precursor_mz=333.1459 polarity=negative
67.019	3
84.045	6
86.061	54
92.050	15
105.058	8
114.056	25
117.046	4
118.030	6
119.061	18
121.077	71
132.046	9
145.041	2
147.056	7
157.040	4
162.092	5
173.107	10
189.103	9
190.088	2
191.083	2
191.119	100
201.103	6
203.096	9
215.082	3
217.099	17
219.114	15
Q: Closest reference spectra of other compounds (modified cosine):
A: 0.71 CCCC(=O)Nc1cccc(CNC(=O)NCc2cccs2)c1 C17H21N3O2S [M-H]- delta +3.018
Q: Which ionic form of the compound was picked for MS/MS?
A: [M-H]-
Q: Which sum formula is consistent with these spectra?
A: C17H22N2O5
Q: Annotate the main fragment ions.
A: 219.114 C12H15N2O2-, 217.099 C12H13N2O2-, 191.119 C11H15N2O-, 121.077 C7H9N2-, 119.061 C7H7N2-, 114.056 C5H8NO2-, 92.050 C6H6N-, 86.061 C4H8NO-
Q: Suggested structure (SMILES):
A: CC(C)(C(=O)O)C(=O)NCc1cccc(NC(=O)C2CCCO2)c1
Q: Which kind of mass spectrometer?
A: Bruker timsTOF Pro 2
Q: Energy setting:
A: 60 eV
Q: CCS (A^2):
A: 177.9
